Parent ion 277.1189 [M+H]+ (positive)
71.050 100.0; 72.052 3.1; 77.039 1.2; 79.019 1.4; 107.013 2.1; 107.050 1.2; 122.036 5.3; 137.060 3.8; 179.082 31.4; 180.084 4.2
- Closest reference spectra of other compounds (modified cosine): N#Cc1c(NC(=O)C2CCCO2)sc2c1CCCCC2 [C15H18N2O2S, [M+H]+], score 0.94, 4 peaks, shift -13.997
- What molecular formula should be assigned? C14H16N2O4
- Peak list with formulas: 179.082 C9H11N2O2+, 137.060 C8H9O2+, 122.036 C7H6O2+, 71.050 C4H7O+
- Report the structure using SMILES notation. n1oc(C2CCCO2)nc1-c1cc(OC)cc(OC)c1
- MS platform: Bruker timsTOF Pro 2
- Energy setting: stepped 20/40/60 eV
- Collision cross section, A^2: 164.9
